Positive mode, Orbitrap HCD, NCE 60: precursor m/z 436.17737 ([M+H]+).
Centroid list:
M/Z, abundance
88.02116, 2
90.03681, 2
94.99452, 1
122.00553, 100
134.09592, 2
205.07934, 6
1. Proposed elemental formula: C21H24F3N5S
2. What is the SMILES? c1(C#N)ccc(CN2CCC(N3CCN(c4cccc(C(F)(F)F)n4)CC3)CC2)s1
